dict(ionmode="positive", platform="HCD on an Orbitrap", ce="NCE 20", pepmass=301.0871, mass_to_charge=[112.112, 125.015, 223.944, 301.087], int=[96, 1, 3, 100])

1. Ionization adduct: [M+H]+
2. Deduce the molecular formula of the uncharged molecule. C14H18Cl2N2O
3. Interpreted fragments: 112.112 C7H14N+
4. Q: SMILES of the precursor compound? O=C(CN1CCCCCC1)Nc1cc(Cl)ccc1Cl
